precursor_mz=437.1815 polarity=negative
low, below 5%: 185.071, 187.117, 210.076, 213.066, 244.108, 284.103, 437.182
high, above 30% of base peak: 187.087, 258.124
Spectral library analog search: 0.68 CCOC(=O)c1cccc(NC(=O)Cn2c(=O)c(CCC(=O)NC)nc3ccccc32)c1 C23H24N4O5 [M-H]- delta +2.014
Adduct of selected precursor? [M-H]-
Enter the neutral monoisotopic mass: 438.1903
Assigned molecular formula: C23H26N4O5
What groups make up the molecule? amide; methoxy; benzene ring
SMILES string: CCNC(=O)CCc1nc2ccccc2n(CC(=O)Nc2cc(OC)cc(OC)c2)c1=O
Known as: 3-(4-{[(3,5-DIMETHOXYPHENYL)CARBAMOYL]METHYL}-3-OXO-3,4-DIHYDROQUINOXALIN-2-YL)-N-ETHYLPROPANAMIDE
MS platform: Orbitrap ID-X
Which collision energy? 30% (normalized)
